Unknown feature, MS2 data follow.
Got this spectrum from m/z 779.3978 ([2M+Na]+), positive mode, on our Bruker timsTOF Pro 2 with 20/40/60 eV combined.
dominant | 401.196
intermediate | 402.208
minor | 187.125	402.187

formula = C22H26N4O2
smiles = c1cc(NC(=O)CN(CC)Cc2ccc3[nH]ccc3c2)cc(C(=O)NCC)c1
